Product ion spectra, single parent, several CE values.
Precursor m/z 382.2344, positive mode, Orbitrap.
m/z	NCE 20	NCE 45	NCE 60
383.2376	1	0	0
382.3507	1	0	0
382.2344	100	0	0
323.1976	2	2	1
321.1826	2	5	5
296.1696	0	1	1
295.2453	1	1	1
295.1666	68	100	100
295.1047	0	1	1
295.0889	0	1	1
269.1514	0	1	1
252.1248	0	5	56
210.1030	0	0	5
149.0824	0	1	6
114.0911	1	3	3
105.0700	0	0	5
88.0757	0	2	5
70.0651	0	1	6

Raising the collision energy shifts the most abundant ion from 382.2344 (C20H28N7O+) to 295.1666 (C16H19N6+).
Q: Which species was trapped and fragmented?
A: [M+H]+
Q: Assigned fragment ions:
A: 295.1666 C16H19N6+, 252.1248 C14H14N5+
Q: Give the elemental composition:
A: C20H27N7O
Q: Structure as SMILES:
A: Cc1ccc(Nc2nc(N3CCN(CCO)CC3)nc3c2cnn3C)cc1C
